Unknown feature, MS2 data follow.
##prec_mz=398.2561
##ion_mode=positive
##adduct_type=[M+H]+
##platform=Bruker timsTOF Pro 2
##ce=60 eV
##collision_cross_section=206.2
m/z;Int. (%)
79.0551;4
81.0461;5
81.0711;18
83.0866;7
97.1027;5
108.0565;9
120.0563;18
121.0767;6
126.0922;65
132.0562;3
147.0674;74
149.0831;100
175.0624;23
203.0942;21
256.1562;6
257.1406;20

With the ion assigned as [M+H]+, the free molecule has mass 398.2561 - 1.0073 = 397.2488.
36 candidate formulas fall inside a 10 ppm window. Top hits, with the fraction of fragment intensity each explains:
C19H32FN5O3 -0.2 ppm, 98%
C20H36N3O3P -1.5 ppm, 100%
C14H33ClFN9O +1.9 ppm, 98%
C21H36ClN3O2 -2.0 ppm, 99%
C22H31N5O2 +2.6 ppm, 100%
Tied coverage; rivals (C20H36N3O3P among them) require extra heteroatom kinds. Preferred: C22H31N5O2, +2.6 ppm, RDBE 10.
Peak-by-peak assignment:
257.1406 C14H17N4O+, loss of C8H15NO
203.0942 C10H11N4O+, loss of C12H21NO
175.0624 C8H7N4O+, loss of C14H25NO
149.0831 C7H9N4+, loss of C15H23NO2
147.0674 C7H7N4+, loss of C15H25NO2
126.0922 C7H12NO+, loss of C15H20N4O
81.0711 C6H9+, loss of C16H23N5O2
Which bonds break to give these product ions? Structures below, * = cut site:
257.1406 *C1CCC(C(=O)Nc2cnc3[nH]nc(C)c3c2)CC1
175.0624 *C(=O)Nc1cnc2[nH]nc(C)c2c1
149.0831 *Nc1cnc2[nH]nc(C)c2c1
147.0674 *Nc1cnc2[nH]nc(C)c2c1
Identified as Cc1n[nH]c2ncc(NC(=O)C3CCC(NC(=O)CC4CCCCC4)CC3)cc12 (molecular formula C22H31N5O2).
